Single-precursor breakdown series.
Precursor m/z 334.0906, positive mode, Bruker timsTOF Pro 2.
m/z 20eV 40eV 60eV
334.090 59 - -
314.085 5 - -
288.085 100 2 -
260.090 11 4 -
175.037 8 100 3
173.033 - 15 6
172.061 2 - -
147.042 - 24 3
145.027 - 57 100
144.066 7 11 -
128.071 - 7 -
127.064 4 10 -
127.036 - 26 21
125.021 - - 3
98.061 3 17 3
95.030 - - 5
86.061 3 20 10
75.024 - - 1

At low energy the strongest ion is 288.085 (C13H13F3NO3+), but at high energy 145.027 (C7H4F3+) outgrows it.
Ion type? [M+H]+. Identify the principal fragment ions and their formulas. 288.085 C13H13F3NO3+; 260.090 C12H13F3NO2+; 175.037 C8H6F3O+; 173.033 C6H7NO5+; 147.042 C7H6F3+; 145.027 C7H4F3+; 144.066 C6H10NO3+; 127.064 C6H9NO2+. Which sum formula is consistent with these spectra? C14H14F3NO5. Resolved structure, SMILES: O=C(O)C1CN(C(=O)COc2ccc(C(F)(F)F)cc2)CCO1.
